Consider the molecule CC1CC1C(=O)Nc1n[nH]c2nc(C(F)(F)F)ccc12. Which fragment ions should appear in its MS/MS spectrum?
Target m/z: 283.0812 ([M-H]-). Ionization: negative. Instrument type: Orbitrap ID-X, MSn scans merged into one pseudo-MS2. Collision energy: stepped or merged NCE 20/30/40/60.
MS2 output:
283.081	9	C12H10F3N4O-
201.039	100	C7H4F3N4-
181.033	3	C7H3F2N4-
146.022	8
133.021	5
116.026	5	C6H2N3-
113.015	3
68.996	5	CF3-
